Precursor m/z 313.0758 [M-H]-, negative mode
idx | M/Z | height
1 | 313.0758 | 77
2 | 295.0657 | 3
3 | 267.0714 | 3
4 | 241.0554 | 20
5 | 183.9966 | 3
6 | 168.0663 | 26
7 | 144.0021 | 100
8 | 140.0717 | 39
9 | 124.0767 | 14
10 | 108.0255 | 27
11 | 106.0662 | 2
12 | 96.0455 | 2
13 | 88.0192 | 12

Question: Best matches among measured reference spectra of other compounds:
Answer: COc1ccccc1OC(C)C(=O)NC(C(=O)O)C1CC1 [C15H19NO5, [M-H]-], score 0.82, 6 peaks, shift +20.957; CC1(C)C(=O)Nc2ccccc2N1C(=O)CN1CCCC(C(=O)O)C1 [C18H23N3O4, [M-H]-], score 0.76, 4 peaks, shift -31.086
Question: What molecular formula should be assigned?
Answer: C14H16ClFN2O3
Question: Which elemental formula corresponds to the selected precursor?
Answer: C14H15ClFN2O3-
Question: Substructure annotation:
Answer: carboxylic acid; amide; tertiary amine; benzene ring; pyrrolidine; aryl fluoride; aryl chloride
Question: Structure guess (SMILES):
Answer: CC1(C(=O)O)CCCN1CC(=O)Nc1ccc(F)cc1Cl
Question: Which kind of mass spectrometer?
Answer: Orbitrap ID-X, MSn scans merged into one pseudo-MS2
Question: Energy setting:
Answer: NCE 20/30/40/60 merged
